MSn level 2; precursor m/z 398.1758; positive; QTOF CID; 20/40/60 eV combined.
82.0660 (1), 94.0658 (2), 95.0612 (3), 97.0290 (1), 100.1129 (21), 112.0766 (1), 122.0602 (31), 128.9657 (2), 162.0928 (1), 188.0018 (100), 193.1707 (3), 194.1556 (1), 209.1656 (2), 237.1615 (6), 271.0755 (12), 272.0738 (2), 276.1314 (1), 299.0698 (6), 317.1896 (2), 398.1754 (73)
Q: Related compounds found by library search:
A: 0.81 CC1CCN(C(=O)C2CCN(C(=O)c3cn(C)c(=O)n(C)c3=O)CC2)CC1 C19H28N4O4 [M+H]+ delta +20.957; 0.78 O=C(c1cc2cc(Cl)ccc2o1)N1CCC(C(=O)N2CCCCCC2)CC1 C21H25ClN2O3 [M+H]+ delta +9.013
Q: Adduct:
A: [M+H]+
Q: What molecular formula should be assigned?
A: C18H27N3O5S
Q: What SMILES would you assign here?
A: Cc1oc(S(N)(=O)=O)cc1C(=O)N1CCC(C(=O)N2CCCC(C)C2)CC1
Q: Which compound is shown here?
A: 5-methyl-4-[4-(3-methylpiperidine-1-carbonyl)piperidine-1-carbonyl]furan-2-sulfonamide
